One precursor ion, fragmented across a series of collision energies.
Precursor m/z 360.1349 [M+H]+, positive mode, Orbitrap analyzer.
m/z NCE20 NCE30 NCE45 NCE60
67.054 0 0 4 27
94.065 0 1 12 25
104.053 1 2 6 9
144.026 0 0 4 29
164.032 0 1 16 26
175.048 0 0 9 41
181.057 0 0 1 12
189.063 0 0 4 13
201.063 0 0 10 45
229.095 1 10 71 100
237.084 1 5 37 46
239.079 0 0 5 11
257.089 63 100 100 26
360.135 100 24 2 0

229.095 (C11H12F3N2+) becomes the base peak at high energy, while 360.135 (C16H21F3N3OS+) holds that role at low energy.
{"fragments": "257.089 C12H12F3N2O+, 239.079 C12H10F3N2+, 237.084 C12H11F2N2O+, 229.095 C11H12F3N2+, 201.063 C9H8F3N2+, 189.063 C8H8F3N2+, 181.057 C9H7F2N2+, 175.048 C7H6F3N2+", "formula": "C16H20F3N3OS", "smiles": "O=C(C1CCCN(c2ncccc2C(F)(F)F)C1)N1CCSCC1"}
